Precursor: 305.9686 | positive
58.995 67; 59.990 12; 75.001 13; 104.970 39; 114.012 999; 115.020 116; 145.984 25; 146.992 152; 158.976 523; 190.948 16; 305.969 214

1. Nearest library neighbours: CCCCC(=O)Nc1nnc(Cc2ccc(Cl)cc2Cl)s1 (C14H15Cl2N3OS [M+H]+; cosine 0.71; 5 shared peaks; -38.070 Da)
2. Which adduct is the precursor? [M+H]+
3. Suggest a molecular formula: C10H9Cl2N3S2
4. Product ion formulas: 158.976 C7H5Cl2+, 146.992 C3H5N3S2+, 115.020 C3H5N3S+, 114.012 C3H4N3S+, 58.995 C2H3S+
5. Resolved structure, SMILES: Nc1nnc(CSCc2ccc(Cl)cc2Cl)s1
6. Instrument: Orbitrap ID-X
7. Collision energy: NCE 30
